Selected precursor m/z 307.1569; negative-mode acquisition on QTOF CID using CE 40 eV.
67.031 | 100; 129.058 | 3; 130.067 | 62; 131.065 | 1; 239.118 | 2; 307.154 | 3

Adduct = [M-H]-
Candidate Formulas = C18H20N4O (+1.5 ppm), C15H21FN4O2 (-2.2 ppm), C15H30ClO2P (-9.8 ppm); 24 CHNOPSFCl formulas within 10 ppm
Formula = C18H20N4O
Precursor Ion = C18H19N4O-
Fragments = 130.067 C9H8N-; 67.031 C3H3N2-
Groups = amide, benzene ring, indole, pyrrolidine, pyrazole
Smiles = Cc1[nH]c2ccccc2c1C(=O)N1CCCC1Cn1cccn1
Name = 2-methyl-3-{2-[(1H-pyrazol-1-yl)methyl]pyrrolidine-1-carbonyl}-1H-indole
